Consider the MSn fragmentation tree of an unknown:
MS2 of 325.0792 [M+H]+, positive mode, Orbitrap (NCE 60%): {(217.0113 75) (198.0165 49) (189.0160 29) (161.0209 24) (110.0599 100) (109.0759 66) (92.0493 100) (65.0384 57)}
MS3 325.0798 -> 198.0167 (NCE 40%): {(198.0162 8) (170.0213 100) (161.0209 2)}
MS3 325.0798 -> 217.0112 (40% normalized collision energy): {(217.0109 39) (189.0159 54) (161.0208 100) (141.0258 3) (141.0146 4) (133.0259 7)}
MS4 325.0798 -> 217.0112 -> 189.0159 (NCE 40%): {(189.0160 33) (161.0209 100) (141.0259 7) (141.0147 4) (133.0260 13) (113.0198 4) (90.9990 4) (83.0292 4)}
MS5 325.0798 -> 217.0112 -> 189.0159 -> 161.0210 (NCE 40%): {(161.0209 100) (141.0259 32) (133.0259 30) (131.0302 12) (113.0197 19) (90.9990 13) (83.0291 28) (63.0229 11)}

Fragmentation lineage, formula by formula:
C15H12F3N2O3+ -(C6H9NO2)-> C9H3F3NO+
C15H12F3N2O3+ -(C6H8N2)-> C9H4F3O3+ -(CO)-> C8H4F3O2+ -(CO)-> C7H4F3O+
Q: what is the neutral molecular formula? C15H11F3N2O3. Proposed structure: Cc1cccc(NC(=O)c2ccc(C(F)(F)F)cc2C(=O)O)n1.
